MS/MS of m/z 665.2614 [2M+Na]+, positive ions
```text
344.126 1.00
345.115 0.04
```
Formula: C20H19NO3
Instrument: Bruker timsTOF Pro 2
Collision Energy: 40 eV
